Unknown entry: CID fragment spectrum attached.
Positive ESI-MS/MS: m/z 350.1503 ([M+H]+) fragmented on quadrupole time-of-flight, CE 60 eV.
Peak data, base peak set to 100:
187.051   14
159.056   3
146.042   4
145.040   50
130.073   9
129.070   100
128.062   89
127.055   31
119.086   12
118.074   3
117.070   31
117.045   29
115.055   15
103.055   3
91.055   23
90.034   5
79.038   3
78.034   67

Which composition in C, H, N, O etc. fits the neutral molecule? C20H19N3O3
Proposed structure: Cc1onc(-c2ccccn2)c1C(=O)NC1c2ccccc2CCC1O
